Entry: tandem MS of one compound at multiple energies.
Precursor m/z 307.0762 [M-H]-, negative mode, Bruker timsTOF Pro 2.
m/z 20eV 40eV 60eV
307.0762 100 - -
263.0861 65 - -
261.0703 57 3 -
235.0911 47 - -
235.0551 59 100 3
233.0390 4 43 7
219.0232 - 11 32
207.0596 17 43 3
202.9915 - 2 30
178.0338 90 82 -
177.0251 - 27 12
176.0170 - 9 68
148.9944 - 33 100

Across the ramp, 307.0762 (C14H15N2O4S-) is the base peak at the low end and 148.9944 (C7H3NOS-) at the high end.
{"fragments": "263.0861 C13H15N2O2S-; 261.0703 C13H13N2O2S-; 235.0911 C12H15N2OS-; 235.0551 C11H11N2O2S-; 233.0390 C11H9N2O2S-; 219.0232 C10H7N2O2S-; 207.0596 C10H11N2OS-; 178.0338 C9H8NOS-", "formula": "C14H16N2O4S", "smiles": "CC(C(=O)O)N(C)C(=O)c1ccc2c(c1)NC(=O)CCS2"}
